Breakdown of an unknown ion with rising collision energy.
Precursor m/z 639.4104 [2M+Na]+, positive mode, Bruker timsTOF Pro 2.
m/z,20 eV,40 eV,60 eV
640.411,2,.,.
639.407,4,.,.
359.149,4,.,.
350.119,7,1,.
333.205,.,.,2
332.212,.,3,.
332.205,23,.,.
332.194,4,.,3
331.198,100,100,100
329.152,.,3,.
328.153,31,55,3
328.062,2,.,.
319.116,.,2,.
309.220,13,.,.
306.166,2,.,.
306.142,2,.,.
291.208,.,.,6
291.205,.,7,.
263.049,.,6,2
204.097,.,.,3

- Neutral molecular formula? C17H28N2O3
- Any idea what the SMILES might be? C1CCC(O)C(C2CCCN2C(=O)C(C)C2CCC(=O)N2)C1
- Identify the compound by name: 5-{1-[2-(2-hydroxycyclohexyl)pyrrolidin-1-yl]-1-oxopropan-2-yl}pyrrolidin-2-one
